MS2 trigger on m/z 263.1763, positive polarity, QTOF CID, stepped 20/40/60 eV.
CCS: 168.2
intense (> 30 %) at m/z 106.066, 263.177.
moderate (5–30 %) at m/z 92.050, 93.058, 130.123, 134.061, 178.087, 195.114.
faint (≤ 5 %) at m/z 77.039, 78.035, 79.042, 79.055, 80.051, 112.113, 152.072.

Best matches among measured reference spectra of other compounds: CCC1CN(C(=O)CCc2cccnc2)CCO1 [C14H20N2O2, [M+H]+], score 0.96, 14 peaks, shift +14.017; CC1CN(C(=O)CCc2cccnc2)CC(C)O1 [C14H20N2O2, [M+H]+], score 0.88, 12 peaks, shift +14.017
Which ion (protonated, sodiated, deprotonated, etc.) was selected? [M+H]+
Neutral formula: C15H22N2O2
Identify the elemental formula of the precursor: C15H23N2O2+
Top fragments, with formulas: 195.114 C10H15N2O2+, 178.087 C10H12NO2+, 134.061 C8H8NO+, 130.123 C7H16NO+, 106.066 C7H8N+, 93.058 C6H7N+, 92.050 C6H6N+, 78.035 C5H4N+
Sum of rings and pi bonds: 6
Please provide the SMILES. CCC1(C)CN(C(=O)CCc2cccnc2)CCO1
